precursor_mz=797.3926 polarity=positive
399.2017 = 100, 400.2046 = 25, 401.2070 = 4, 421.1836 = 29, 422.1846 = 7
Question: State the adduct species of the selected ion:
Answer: [2M+H]+
Question: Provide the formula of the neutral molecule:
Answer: C19H25F3N4O2
Question: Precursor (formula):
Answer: C38H51F6N8O4+
Question: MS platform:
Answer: Bruker timsTOF Pro 2
Question: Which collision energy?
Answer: 20 eV
Question: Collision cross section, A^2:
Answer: 263.4
